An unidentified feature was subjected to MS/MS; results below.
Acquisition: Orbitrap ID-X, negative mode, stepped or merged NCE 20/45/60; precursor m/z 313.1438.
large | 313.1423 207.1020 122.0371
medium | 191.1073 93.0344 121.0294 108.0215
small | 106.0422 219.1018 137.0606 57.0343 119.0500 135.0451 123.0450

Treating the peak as [M-H]- leaves a neutral of 313.1438 + 1.0073 = 314.1511 Da.
Even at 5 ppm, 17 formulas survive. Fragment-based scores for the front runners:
C14H23ClN4O2 +0.4 ppm, 100%
C13H23N4O3P +1.0 ppm, 100%
C19H22O4 -2.3 ppm, 100%
C12H19FN6O3 +2.6 ppm, 100%
Coverage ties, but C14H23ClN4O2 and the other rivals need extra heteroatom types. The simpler C19H22O4 is right (-2.3 ppm; RDBE 9).
Fragment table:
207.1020 C12H15O3-, loss of C7H6O
191.1073 C12H15O2-, loss of C7H6O2
122.0371 C7H6O2-, loss of C12H15O2
121.0294 C7H5O2-, loss of C12H16O2
108.0215 C6H4O2-, loss of C13H17O2
106.0422 C7H6O-, loss of C12H15O3
93.0344 C6H5O-, loss of C13H16O3
Structural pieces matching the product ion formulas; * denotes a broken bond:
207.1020 *CCCC(=O)CCc1ccc(O)c(O)c1
191.1073 *CC(=O)CCCCc1ccc(O)cc1
122.0371 *Cc1ccc(O)c(O)c1
121.0294 *Cc1ccc(O)c(O)c1
Answer: C19H22O4, O=C(CCCCc1ccc(O)cc1)CCc1ccc(O)c(O)c1
